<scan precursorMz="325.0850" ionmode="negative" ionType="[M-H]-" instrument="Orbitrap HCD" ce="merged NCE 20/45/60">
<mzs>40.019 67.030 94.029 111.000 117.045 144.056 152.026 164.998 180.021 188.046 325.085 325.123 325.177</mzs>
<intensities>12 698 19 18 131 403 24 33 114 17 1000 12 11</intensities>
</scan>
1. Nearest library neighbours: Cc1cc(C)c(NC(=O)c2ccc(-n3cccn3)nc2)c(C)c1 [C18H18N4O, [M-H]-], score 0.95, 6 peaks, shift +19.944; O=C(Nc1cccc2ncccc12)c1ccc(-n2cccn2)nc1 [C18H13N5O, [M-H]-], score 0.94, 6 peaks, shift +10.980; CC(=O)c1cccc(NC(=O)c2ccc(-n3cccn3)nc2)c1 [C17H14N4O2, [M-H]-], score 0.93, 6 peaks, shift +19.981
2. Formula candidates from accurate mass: C20H13F3O (+1.3 ppm), C12H17F3N2O3S (+3.3 ppm), C17H15ClN4O (-3.6 ppm), C8H17F3N2O8 (-4.4 ppm), C9H17Cl2FN8 (-4.4 ppm); 39 CHNOPSFCl formulas within 5 ppm
3. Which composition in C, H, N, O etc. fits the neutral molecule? C17H15ClN4O
4. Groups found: amide; benzene ring; pyridine; pyrazole; aryl chloride
5. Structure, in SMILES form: c1ccn(-c2ccc(C(=O)NC(C)c3ccc(Cl)cc3)cn2)n1
6. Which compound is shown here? N-[1-(4-chlorophenyl)ethyl]-6-(1H-pyrazol-1-yl)nicotinamide
